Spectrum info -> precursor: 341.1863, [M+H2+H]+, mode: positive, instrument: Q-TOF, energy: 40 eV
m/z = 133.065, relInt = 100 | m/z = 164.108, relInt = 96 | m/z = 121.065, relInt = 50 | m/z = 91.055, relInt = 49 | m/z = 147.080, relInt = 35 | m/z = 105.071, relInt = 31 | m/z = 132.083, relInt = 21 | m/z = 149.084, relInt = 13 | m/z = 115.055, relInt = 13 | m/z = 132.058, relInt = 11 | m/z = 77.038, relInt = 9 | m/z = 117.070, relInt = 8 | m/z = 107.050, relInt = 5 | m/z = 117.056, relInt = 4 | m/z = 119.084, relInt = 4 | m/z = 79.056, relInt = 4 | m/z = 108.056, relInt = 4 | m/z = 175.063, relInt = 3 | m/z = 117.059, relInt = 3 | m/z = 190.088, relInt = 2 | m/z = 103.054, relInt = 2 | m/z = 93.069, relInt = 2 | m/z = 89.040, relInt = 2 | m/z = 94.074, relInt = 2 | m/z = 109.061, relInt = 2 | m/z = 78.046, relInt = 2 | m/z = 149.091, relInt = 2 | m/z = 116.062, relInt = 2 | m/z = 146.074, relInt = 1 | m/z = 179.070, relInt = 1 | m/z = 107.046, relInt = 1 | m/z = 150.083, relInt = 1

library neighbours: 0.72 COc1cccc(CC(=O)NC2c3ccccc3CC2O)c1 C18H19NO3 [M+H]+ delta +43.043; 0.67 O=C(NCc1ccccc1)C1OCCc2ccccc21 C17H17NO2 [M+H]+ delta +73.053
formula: C20H22N2O3
fragments: 164.108 C10H14NO+, 133.065 C9H9O+, 121.065 C8H9O+
diagnostic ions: 91.055 = benzyl/tropylium, 77.038 = phenyl
rdbe: 11
name: 1-(2-hydroxy-2,3-dihydro-1H-inden-1-yl)-3-[2-(2-methoxyphenyl)cyclopropyl]urea
smiles: COc1ccccc1C1CC1NC(=O)NC1c2ccccc2CC1O
